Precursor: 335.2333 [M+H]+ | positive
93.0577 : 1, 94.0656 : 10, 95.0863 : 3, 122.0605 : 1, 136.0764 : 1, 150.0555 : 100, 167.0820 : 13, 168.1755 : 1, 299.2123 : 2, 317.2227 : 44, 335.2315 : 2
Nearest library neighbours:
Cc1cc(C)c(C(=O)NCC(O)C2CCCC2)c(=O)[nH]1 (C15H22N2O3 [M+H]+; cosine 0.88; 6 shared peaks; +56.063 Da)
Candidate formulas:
C19H30N2O3 (+1.1 ppm), C17H27FN6 (-6.3 ppm), C17H29F3N2O (+8.5 ppm); 16 CHNOPSFCl formulas within 10 ppm
Molecular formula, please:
C19H30N2O3
Precursor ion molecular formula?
C19H31N2O3+
Give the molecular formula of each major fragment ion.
317.2227 C19H29N2O2+, 167.0820 C8H11N2O2+, 150.0555 C8H8NO2+
Structural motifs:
amide, alcohol, pyridine
Annotation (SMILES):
Cc1cc(C)c(C(=O)NCC2(O)CCC(C(C)(C)C)CC2)c(=O)[nH]1
MS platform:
Bruker timsTOF Pro 2
CE:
stepped 20/40/60 eV
Collision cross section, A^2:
186.0
